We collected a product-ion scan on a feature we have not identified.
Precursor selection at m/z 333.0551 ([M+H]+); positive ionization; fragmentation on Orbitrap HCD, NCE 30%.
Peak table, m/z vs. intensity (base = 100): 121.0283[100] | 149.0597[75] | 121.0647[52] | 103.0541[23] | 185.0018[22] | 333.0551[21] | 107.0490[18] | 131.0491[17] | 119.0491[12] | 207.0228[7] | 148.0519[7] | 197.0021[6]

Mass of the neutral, [M+H]+ basis: 333.0551 - 1.0073 = 332.0478 Da
formula_candidates=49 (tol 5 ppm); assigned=C15H12N2O5S; error=+3.4 ppm; rdbe=11
Product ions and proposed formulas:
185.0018 C6H5N2O3S+, loss of C9H8O2
149.0597 C9H9O2+, loss of C6H4N2O3S
121.0647 C8H9O+, loss of C7H4N2O4S
121.0283 C7H5O2+, loss of C8H8N2O3S
103.0541 C8H7+, loss of C7H6N2O5S
Substructures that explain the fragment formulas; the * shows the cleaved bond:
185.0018 *n1c(=O)n(O)c(=O)c2sccc21
149.0597 *CC1COc2ccccc2O1
121.0283 *COc1ccccc1O*
Output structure O=c1c2sccc2n(CC2COc3ccccc3O2)c(=O)n1O, formula C15H12N2O5S.
Stereochemistry: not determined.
